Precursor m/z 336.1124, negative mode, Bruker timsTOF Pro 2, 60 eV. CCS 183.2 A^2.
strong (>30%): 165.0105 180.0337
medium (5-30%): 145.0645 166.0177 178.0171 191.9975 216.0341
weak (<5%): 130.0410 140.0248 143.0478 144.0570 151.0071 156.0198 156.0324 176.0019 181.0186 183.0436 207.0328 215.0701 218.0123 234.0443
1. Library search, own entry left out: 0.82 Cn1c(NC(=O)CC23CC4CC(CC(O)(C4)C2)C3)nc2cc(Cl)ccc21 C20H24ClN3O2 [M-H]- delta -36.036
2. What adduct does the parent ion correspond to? [M-H]-
3. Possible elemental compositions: C16H20ClN3O3 (+1.1 ppm), C10H21F2NO9 (+3.7 ppm), C14H24FNO3S2 (+4.5 ppm), C12H24N3O4PS (-8.4 ppm); 59 CHNOPSFCl formulas within 10 ppm
4. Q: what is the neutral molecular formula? C16H20ClN3O3
5. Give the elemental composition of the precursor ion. C16H19ClN3O3-
6. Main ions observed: 216.0341 C11H7ClN3-, 191.9975 C8H3ClN3O-, 180.0337 C8H7ClN3-
7. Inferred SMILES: O=C(Nc1nc2cc(Cl)ccc2n1C)C(C)OCC1CCCO1
